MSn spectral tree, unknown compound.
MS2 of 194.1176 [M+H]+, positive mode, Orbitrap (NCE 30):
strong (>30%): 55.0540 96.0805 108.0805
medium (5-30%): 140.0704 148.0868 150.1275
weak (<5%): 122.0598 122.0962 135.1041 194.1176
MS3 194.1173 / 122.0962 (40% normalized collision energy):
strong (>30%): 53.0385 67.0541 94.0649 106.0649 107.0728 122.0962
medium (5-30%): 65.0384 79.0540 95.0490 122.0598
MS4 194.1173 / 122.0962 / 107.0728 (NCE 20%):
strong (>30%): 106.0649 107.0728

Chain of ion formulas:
C11H16NO2+, minus C3H4O2 gives C8H12N+, minus CH3 gives C7H9N+
Formula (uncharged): C11H15NO2
Putative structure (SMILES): Cc1cc(C(=O)O)c(C)n1CC1CC1
What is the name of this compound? 1-(cyclopropylmethyl)-2,5-dimethyl-1H-pyrrole-3-carboxylic acid
